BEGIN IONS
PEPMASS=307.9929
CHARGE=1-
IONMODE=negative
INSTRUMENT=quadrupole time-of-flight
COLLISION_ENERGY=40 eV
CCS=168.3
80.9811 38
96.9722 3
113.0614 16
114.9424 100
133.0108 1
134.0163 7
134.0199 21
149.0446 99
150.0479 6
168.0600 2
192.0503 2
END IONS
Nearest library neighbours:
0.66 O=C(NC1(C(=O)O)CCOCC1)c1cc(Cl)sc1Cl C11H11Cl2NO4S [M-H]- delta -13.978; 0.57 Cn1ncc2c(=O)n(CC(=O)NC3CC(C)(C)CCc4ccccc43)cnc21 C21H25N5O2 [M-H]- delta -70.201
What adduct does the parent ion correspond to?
[M-H]-
Which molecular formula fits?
C11H13Cl2NO3S
Q: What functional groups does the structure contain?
carboxylic acid; amide; thiophene; aryl chloride
Structure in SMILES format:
CCCC(C)(NC(=O)c1cc(Cl)sc1Cl)C(=O)O
